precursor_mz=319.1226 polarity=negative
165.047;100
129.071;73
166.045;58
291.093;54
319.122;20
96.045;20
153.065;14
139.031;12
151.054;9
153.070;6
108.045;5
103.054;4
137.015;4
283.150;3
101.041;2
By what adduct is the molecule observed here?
[M-H]-
Monoisotopic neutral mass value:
320.1292
Formula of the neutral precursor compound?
C17H21ClN2O2
Which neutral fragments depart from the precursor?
C2H4 (ethylene) to 291.093
Proper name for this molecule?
(2R)-N-{[1-(4-chlorophenyl)cyclobutyl]methyl}-6-oxopiperidine-2-carboxamide
Write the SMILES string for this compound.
O=C1CCCC(C(=O)NCC2(c3ccc(Cl)cc3)CCC2)N1
Which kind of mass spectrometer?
Bruker timsTOF Pro 2
CE:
40 eV
Collision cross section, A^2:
180.2
